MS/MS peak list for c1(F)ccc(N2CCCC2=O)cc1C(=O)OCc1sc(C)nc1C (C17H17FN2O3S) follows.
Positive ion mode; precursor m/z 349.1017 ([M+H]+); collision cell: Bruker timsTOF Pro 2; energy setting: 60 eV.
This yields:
83.029;54
85.011;445
103.054;54
109.045;70 [C7H6F+]
122.041;155 [C7H5FN+]
126.038;1000
127.055;142 [C7H8FO+]
128.057;81
130.066;99
135.048;91
136.056;66 [C8H7FN+]
148.056;45 [C9H7FN+]
150.035;501 [C8H5FNO+]
150.072;73 [C9H9FN+]
178.067;611 [C10H9FNO+]
206.062;397 [C11H9FNO2+]
